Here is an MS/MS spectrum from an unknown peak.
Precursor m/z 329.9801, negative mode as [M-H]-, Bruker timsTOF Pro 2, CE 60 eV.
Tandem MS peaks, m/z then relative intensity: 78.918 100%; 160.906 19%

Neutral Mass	330.9878
Precursor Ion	C12H13BrNO3S-
Diagnostic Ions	78.918 = bromide
Formula	C12H14BrNO3S
Groups	carboxylic acid; amide; thiophene; aryl bromide
Smiles	CC(CN(C(=O)c1sccc1Br)C1CC1)C(=O)O
Name	3-[1-(3-bromothiophen-2-yl)-N-cyclopropylformamido]-2-methylpropanoic acid
